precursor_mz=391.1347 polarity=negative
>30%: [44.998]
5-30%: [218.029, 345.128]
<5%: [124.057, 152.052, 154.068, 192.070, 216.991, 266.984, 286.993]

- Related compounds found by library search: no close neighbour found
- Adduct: [M+HCOO]-
- Formula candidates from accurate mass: C15H29ClF2S2 (-0.7 ppm), C15H23FN2O4S (+0.7 ppm), C13H25F3N2OS2 (+1.3 ppm), C8H18ClF3N10 (+2.4 ppm); 40 CHNOPSFCl formulas within 5 ppm
- Which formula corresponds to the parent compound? C15H23FN2O4S
- Peak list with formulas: 345.128 C15H22FN2O4S-; 218.029 C8H9FNO3S-
- Neutral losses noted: CH2O2 (formic acid from the adduct) to 345.128
- Can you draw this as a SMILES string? O=S(=O)(c1cc(F)ccc1NCCO)N1CCCC(OCC)C1
- Instrument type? Orbitrap ID-X, MSn scans merged into one pseudo-MS2
- Energy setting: stepped or merged NCE 15/20/40/60
